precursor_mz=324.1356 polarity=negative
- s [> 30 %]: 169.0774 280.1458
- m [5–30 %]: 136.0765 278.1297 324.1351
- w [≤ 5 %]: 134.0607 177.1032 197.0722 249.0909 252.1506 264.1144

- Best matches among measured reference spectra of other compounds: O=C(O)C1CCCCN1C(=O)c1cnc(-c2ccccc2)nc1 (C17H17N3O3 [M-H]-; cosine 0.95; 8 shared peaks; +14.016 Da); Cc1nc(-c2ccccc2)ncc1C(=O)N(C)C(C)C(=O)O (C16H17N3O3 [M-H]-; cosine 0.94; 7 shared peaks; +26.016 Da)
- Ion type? [M-H]-
- Proposed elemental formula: C18H19N3O3
- Major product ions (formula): 280.1458 C17H18N3O-; 278.1297 C17H16N3O-; 169.0774 C11H9N2-
- Losses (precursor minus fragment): CO2 (carbon dioxide) to 280.1458, CH2O2 (formic acid (or H2O + CO)) to 278.1297
- List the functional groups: carboxylic acid, amide, benzene ring, piperidine, pyrimidine
- Name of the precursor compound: 1-(4-methyl-2-phenylpyrimidine-5-carbonyl)piperidine-2-carboxylic acid
- Best-matching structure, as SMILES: c1nc(-c2ccccc2)nc(C)c1C(=O)N1CCCCC1C(=O)O
- Instrument: Bruker timsTOF Pro 2
- Which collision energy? 20/40/60 eV combined
- CCS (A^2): 183.1
